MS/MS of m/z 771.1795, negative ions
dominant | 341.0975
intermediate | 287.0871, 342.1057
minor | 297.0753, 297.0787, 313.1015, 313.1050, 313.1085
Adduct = [2M-H]-
Formula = C19H18N2O5S
Smiles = COc1ccc(CNC(=O)c2ccc3c(c2)NC(=O)C(C)S3)cc1C(=O)O
Name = 2-methoxy-5-{[(2-methyl-3-oxo-3,4-dihydro-2H-1,4-benzothiazin-6-yl)formamido]methyl}benzoic acid
Instrument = Bruker timsTOF Pro 2
Collision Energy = 60 eV
Ccs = 272.2
